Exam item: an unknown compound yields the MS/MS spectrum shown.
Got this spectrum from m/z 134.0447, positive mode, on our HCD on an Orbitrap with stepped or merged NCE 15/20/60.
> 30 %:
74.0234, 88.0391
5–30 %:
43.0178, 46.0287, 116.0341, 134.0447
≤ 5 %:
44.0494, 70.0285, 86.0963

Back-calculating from [M+H]+, 134.0447 - 1.0073 yields a neutral mass of 133.0374 Da.
Within 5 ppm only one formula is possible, C4H7NO4, with an error of -0.6 ppm and RDBE 2.
Peak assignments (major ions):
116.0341 C4H6NO3+, loss of water (H2O)
88.0391 C3H6NO2+, loss of formic acid (or H2O + CO) (CH2O2)
74.0234 C2H4NO2+, loss of acetic acid (C2H4O2)
46.0287 CH4NO+, loss of C3H4O3
43.0178 C2H3O+, loss of C2H5NO3
Cleavage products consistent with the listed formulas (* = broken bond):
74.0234 *C(N)C(=O)O
Taken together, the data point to NC(CC(=O)O)C(=O)O (C4H7NO4).
Classify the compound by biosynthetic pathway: Amino acids and Peptides; Small peptides
Organisms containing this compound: Caenorhabditis elegans, Homo sapiens, Escherichia coli, Chondria armata and others
